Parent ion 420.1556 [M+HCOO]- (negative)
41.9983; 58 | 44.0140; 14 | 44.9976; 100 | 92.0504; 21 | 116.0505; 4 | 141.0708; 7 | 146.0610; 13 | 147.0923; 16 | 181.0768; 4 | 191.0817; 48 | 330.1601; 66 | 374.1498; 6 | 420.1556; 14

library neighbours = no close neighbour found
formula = C22H21N3O3
fragments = 330.1601 C21H20N3O-, 191.0817 C10H11N2O2-, 147.0923 C9H11N2-, 146.0610 C9H8NO-, 92.0504 C6H6N-, 44.9976 CHO2-, 44.0140 CH2NO-, 41.9983 CNO-
diagnostic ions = 41.9983 = cyanate
smiles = N(Cc1cccc2ccccc12)C(=O)NCC1CN(c2ccccc2)C(=O)O1
instrument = Orbitrap ID-X, MSn scans merged into one pseudo-MS2
collision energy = stepped or merged NCE 15/20/40/60
